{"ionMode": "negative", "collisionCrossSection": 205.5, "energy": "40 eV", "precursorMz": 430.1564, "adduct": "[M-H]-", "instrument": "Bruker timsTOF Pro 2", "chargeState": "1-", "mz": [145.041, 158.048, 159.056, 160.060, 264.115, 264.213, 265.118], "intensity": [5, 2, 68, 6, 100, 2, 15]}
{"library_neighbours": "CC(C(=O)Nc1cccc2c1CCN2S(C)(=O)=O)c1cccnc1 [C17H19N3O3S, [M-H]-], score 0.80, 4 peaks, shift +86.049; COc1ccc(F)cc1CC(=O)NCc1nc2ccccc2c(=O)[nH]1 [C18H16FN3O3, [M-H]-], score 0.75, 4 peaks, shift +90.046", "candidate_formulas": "C16H32F2N3O2PS2 (-1.1 ppm), C25H22FN3O3 (-2.0 ppm), C17H27Cl2N7O2 (+7.8 ppm), C14H22FN9O6 (-9.3 ppm); 167 CHNOPSFCl formulas within 10 ppm", "formula": "C25H22FN3O3", "fragments": "159.056 C9H7N2O-, 145.041 C8H5N2O-", "rdbe": "16", "smiles": "COc1ccc(CC(=O)N(Cc2ccccc2)Cc2nc3ccccc3c(=O)[nH]2)cc1F"}
